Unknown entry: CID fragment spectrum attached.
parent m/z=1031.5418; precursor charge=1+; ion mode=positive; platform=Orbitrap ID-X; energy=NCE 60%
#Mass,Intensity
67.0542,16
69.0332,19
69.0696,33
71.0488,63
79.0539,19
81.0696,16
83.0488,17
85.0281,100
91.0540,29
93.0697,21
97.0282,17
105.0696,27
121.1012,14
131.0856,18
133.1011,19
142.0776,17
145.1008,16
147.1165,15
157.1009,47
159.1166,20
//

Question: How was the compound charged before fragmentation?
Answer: [M+H-H2O]+
Question: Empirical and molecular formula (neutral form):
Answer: C51H84O22
Question: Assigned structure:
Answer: CC(CCC1(O)OC2CC3C4CC=C5CC(OC6OC(CO)C(OC7OC(C)C(O)C(O)C7O)C(O)C6OC6OC(C)C(O)C(O)C6O)CCC5(C)C4CCC3(C)C2C1C)COC1OC(CO)C(O)C(O)C1O
Question: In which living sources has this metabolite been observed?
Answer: Tribulus terrestris, Trigonella foenum-graecum and others
